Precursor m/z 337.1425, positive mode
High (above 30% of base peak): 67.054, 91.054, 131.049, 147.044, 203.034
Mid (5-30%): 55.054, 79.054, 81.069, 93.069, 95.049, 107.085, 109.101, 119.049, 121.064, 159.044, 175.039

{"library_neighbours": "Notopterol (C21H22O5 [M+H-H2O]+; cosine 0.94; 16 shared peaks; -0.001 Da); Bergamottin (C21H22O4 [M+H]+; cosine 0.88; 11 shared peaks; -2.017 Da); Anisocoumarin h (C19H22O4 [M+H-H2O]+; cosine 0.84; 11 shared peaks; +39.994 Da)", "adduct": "[M+H]+", "candidate_formulas": "C11H22Cl2N8 (+2.3 ppm), C21H20O4 (-2.8 ppm), C10H21F4N4O2P (+4.2 ppm), C9H18ClFN10O (+4.4 ppm), C8H19F3N6O5 (-5.0 ppm); 32 CHNOPSFCl formulas within 5 ppm", "formula": "C21H20O4", "fragments": "203.034 C11H7O4+; 159.044 C10H7O2+; 93.069 C7H9+; 91.054 C7H7+; 67.054 C5H7+", "class": "Coumarins and derivatives", "np_class": "Shikimates and Phenylpropanoids; Coumarins", "smiles": "CC(=C)C=CCC(C)=CCOc1c2ccoc2cc2oc(=O)ccc12", "name": "Anhydronotoptol", "main_family": "Apiaceae", "instrument": "Orbitrap ID-X", "collision_energy": "NCE 60%"}
